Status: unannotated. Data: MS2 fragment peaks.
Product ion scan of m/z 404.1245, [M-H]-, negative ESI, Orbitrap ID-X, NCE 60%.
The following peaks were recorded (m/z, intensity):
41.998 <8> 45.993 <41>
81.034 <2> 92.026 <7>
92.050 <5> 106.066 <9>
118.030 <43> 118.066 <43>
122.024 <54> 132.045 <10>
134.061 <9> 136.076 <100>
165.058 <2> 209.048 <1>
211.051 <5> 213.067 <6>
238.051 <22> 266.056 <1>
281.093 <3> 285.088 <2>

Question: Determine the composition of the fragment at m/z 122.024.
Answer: C6H4NO2-
Question: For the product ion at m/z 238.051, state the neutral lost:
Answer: C8H10N2O2
Question: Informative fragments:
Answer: 41.998 = cyanate
Question: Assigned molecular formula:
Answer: C22H19N3O5
Question: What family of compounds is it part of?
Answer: Benzenoids > Benzene and substituted derivatives > Anilides
Question: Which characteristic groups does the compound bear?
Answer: amide; alcohol; nitro; benzene ring
Question: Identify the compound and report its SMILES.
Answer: O=C(Nc1ccccc1C(=O)Nc1ccc(CCO)cc1)c1ccc([N+](=O)[O-])cc1
